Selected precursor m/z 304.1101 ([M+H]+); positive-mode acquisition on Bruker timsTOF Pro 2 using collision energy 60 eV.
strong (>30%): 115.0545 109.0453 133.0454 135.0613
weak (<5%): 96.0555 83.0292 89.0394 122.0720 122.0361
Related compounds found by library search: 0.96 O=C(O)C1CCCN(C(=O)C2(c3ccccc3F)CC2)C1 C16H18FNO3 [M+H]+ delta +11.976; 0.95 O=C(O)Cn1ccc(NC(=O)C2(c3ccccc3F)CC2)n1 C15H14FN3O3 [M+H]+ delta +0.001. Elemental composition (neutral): C15H14FN3O3. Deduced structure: c1(F)cccc(C2(C(=O)Nc3ccn(CC(=O)O)n3)CC2)c1. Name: 2-{3-[1-(3-fluorophenyl)cyclopropaneamido]-1H-pyrazol-1-yl}acetic acid.
